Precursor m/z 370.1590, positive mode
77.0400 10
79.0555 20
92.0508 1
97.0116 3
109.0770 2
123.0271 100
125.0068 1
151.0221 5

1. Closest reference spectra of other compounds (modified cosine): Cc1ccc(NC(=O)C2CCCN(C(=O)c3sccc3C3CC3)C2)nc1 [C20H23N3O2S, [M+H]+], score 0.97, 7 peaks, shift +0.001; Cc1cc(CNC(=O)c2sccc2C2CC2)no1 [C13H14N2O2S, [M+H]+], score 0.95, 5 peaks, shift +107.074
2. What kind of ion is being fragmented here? [M+H]+
3. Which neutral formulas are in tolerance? C17H24FN3O3S (-1.4 ppm), C20H23N3O2S (+1.7 ppm), C12H27N5O4S2 (+3.5 ppm), C15H24ClN7S (+4.0 ppm); 76 CHNOPSFCl formulas within 10 ppm
4. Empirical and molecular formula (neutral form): C20H23N3O2S
5. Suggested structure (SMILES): Cc1cccc(NC(=O)C2CCN(C(=O)c3sccc3C3CC3)CC2)n1
6. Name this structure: 1-(3-cyclopropylthiophene-2-carbonyl)-N-(6-methylpyridin-2-yl)piperidine-4-carboxamide
7. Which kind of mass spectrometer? Bruker timsTOF Pro 2
8. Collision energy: 60 eV
9. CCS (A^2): 184.3
